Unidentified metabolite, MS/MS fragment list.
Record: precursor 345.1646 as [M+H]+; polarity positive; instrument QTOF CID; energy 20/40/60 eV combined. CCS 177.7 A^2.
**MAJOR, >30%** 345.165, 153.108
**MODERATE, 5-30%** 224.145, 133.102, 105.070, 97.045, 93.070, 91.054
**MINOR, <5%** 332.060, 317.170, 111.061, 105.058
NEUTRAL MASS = 344.1570
PRECURSOR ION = C16H26FN2O3S+
FRAGMENTS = 224.145 C13H19FNO+, 153.108 C10H14F+, 133.102 C10H13+
FORMULA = C16H25FN2O3S
RDBE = 5
GROUPS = amide, sulfonamide
SMILES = O=C(NCCN1CCCS1(=O)=O)C12CC3CC(CC(F)(C3)C1)C2
